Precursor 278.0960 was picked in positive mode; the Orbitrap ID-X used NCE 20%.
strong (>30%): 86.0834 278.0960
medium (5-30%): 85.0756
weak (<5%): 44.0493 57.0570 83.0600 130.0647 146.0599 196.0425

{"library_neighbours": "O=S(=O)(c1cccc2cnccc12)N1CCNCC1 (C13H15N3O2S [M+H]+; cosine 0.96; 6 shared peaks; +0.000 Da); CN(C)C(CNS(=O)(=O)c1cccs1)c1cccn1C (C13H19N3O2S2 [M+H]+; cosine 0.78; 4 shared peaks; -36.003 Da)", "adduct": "[M+H]+", "candidate_formulas": "C13H15N3O2S (+0.8 ppm), C13H12F5N (-1.0 ppm), C8H18F2NO5P (-1.2 ppm), C12H17ClFNO3 (+2.3 ppm), C10H16FN3O3S (-3.3 ppm); 15 CHNOPSFCl formulas within 5 ppm", "formula": "C13H15N3O2S", "smiles": "O=S(=O)(c1cccc2ncccc12)N1CCNCC1"}
